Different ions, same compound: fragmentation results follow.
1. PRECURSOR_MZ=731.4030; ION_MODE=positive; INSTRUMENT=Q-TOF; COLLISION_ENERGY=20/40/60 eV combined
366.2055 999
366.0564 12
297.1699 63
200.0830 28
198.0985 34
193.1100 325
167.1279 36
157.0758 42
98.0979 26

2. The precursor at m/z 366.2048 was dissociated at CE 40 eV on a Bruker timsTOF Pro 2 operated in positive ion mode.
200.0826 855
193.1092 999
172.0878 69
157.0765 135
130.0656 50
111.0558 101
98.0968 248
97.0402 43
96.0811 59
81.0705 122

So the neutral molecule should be 365.1979 from 731.4030 as [2M+H]+; 365.1975 from 366.2048 as [M+H]+.
- Determine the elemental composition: C19H23N7O
- Main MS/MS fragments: from the [2M+H]+ precursor, 366.2055 C19H24N7O+; 297.1699 C17H21N4O+; 193.1100 C9H13N4O+; 167.1279 C8H15N4+; 157.0758 C10H9N2+
- Enter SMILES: Cc1nn(-c2ccccc2)cc1NC(=O)N1CCCC(Cn2ccnn2)C1
